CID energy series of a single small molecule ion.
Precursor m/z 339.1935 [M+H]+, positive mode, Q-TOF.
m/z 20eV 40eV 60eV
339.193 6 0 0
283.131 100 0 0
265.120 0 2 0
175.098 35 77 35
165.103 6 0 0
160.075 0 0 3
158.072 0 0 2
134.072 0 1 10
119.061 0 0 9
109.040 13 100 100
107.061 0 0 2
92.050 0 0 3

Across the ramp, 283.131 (C14H15N6O+) is the base peak at the low end and 109.040 (C5H5N2O+) at the high end.
FORMULA	C18H22N6O
SMILES	C(C)(C)(C)n1nc(C(=O)Nc2cccc(-c3ncn(C)n3)c2)cc1C
